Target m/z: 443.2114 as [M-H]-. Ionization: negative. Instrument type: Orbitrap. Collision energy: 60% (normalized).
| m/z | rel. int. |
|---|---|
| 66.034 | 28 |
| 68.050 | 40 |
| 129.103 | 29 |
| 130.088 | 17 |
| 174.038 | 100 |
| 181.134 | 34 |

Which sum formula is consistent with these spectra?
C23H32N4O3S
Tentative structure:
Cc1ncsc1-c1ccc(C(C)NC(=O)C2CC(O)CN2C(=O)C(N)C(C)(C)C)cc1
State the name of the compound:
E3 ligase Ligand 1A
